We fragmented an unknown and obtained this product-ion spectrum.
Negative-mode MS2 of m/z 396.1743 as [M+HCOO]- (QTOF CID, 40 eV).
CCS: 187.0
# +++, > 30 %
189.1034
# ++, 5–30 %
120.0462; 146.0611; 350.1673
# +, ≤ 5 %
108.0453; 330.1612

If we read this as [M+HCOO]-, the neutral should be 396.1743 - 44.9982 = 351.1761 Da.
Formula: C18H23F2N3O2, +0.8 ppm, RDBE 8 (one of 41 candidates at 10 ppm).
Identify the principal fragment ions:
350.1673 C18H22F2N3O2-, loss of formic acid from the adduct (CH2O2)
330.1612 C18H21FN3O2-, loss of CH3FO2
189.1034 C11H13N2O-, loss of C8H11F2NO3
146.0611 C9H8NO-, loss of C10H16F2N2O3
Fragments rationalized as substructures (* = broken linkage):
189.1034 *N1CC2CC(C1)c1cccc(=O)n1C2
146.0611 *C1CC(*)c2cccc(=O)n2C1
Compound: O=C(NC1CCC(F)(F)CC1)N1CC2CC(C1)c1cccc(=O)n1C2; Formula: C18H23F2N3O2
